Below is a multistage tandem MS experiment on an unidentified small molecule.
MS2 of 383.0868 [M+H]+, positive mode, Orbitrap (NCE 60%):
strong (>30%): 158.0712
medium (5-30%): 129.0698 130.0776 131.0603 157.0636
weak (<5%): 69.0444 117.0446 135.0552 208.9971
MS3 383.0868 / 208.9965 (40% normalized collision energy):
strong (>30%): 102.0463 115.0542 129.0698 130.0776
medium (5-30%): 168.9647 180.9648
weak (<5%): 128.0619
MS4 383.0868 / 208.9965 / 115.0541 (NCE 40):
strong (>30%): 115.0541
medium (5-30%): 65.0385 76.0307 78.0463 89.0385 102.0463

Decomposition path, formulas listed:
C19H20BrN4+, minus C9H10N4 gives C10H10Br+, minus CH3Br gives C9H7+
Question: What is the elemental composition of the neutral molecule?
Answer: C19H19BrN4
Question: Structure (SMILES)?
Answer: n1cccc(C(NCC2(c3cccc(Br)c3)CC2)c2ncc[nH]2)c1
